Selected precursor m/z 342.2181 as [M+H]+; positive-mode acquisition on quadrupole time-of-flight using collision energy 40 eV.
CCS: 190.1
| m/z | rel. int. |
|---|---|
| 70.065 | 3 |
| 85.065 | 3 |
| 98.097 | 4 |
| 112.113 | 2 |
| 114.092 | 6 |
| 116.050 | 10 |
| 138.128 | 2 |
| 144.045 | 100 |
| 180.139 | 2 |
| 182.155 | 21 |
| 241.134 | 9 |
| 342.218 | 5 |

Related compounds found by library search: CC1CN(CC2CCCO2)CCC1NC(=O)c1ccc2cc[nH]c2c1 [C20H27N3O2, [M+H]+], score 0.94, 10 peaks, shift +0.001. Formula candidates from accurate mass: C20H27N3O2 (+1.5 ppm), C17H31ClF3N (+3.3 ppm), C13H32N3O5P (+8.4 ppm); 29 CHNOPSFCl formulas within 10 ppm. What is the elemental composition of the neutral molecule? C20H27N3O2. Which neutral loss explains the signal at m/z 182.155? C9H8N2O. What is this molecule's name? N-{3-methyl-1-[(oxolan-2-yl)methyl]piperidin-4-yl}indolizine-2-carboxamide. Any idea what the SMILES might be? CC1CN(CC2CCCO2)CCC1NC(=O)c1cc2ccccn2c1.
